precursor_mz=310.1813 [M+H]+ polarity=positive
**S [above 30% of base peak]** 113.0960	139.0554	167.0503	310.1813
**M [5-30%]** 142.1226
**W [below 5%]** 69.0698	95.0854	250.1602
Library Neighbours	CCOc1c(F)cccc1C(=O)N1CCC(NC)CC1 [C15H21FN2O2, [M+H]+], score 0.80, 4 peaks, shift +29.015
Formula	C17H24FNO3
Smiles	COC(=O)C(c1ccc(F)cc1)N(C)CCC1CCOCC1
Name	methyl 2-(4-fluorophenyl)-2-{methyl[2-(oxan-4-yl)ethyl]amino}acetate
Instrument	Orbitrap ID-X
Collision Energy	NCE 20
